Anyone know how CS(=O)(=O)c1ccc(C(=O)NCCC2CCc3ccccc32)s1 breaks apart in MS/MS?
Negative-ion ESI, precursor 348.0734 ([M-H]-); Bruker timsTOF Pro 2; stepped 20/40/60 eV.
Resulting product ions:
high (> 30 %): 160.9736 [C5H5O2S2-]. mid (5–30 %): 78.9857 [CH3O2S-],80.9808 [C4HS-].
CCS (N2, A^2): 188.4
